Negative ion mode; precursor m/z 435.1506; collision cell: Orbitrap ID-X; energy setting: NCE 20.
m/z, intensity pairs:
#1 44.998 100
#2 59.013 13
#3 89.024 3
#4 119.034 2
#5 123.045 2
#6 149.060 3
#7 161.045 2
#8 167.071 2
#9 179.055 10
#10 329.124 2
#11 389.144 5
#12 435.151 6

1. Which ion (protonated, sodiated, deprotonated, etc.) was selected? [M+HCOO]-
2. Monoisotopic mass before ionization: 390.1526
3. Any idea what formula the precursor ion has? C18H27O12-
4. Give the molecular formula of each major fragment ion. 179.055 C6H11O6-; 59.013 C2H3O2-; 44.998 CHO2-
5. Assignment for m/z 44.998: CHO2-
6. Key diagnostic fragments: 59.013 = acetate or sugar cross-ring ion
7. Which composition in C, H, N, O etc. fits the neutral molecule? C17H26O10
8. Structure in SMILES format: OC1C(CO)OC(OC2OC=CC3(O)CCC(C)(OC(C)=O)C23)C(O)C1O
9. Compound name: reptoside
